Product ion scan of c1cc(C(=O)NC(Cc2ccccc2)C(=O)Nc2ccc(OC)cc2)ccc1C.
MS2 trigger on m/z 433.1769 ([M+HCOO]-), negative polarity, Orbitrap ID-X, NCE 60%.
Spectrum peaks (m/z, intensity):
strong (>30%): 237.0776 134.0236 107.0368
medium (5-30%): 41.9979 [CNO-] 134.0599
